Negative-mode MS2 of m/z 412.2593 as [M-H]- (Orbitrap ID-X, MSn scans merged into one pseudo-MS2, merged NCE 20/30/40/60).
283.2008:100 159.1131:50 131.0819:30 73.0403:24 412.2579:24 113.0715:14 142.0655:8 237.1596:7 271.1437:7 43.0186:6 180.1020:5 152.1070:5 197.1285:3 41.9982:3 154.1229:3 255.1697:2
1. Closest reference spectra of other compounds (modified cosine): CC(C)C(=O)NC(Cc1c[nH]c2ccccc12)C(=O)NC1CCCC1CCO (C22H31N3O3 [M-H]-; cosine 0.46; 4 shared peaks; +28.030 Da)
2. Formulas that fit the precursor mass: C17H32FN9O2 (+0.7 ppm), C24H35N3O3 (-3.1 ppm), C20H31N9O (+3.4 ppm), C16H36FN5O6 (+3.9 ppm), C17H41ClN5O2P (-5.0 ppm); 22 CHNOPSFCl formulas within 5 ppm
3. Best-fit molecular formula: C24H35N3O3
4. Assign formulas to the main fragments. 283.2008 C15H27N2O3-, 159.1131 C7H15N2O2-, 142.0655 C10H8N-
5. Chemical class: Carboxylic acids and derivatives / Amino acids, peptides, and analogues
6. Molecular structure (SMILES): CCOCCCNC(=O)C(Cc1c[nH]c2ccccc12)NC(=O)C1CCC(C)CC1
7. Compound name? N-(3-ETHOXYPROPYL)-3-(1H-INDOL-3-YL)-2-[(4-METHYLCYCLOHEXYL)FORMAMIDO]PROPANAMIDE
